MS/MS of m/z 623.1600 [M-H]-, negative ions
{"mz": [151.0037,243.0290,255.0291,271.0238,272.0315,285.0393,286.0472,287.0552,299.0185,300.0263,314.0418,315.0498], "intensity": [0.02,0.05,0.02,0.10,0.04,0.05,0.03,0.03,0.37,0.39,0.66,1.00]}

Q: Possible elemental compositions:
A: C27H26F5N6O4P (-0.1 ppm), C26H33F4N2O7PS (-1.5 ppm), C20H33ClF3N6O9P (-2.3 ppm), C28H32O16 (-2.8 ppm); 531 CHNOPSFCl formulas within 5 ppm
Q: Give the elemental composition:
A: C28H32O16
Q: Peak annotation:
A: 315.0498 C16H11O7-; 314.0418 C16H10O7-; 300.0263 C15H8O7-; 299.0185 C15H7O7-; 286.0472 C15H10O6-; 285.0393 C15H9O6-; 272.0315 C14H8O6-; 271.0238 C14H7O6-
Q: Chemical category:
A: Flavonoid glycosides
Q: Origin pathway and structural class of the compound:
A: Shikimates and Phenylpropanoids / Flavonoids / Flavonols
Q: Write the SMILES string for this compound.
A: COc1cc(-c2oc3cc(O)cc(O)c3c(=O)c2OC2OC(COC3OC(C)C(O)C(O)C3O)C(O)C(O)C2O)ccc1O
Q: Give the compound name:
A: Narcissoside
Q: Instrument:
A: Orbitrap ID-X
Q: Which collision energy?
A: NCE 45%
